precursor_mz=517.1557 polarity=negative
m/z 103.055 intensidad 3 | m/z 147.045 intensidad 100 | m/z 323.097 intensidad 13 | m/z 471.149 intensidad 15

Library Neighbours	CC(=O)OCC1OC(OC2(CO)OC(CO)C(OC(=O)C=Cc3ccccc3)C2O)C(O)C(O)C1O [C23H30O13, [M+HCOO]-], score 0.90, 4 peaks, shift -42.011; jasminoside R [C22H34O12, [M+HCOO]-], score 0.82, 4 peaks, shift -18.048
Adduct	[M+HCOO]-
Neutral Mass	472.1581
Formula	C21H28O12
Fragments	471.149 C21H27O12-, 323.097 C12H19O10-, 147.045 C9H7O2-
Neutral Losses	CH2O2 (formic acid from the adduct) to 471.149
Class	Cinnamic acids and derivatives / Cinnamic acid esters
Groups	ester, alcohol, glycoside, benzene ring
Smiles	O=C(C=Cc1ccccc1)OC1C(CO)OC(CO)(OC2OC(CO)C(O)C(O)C2O)C1O
Instrument	Orbitrap ID-X
Collision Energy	merged NCE 15/20/60
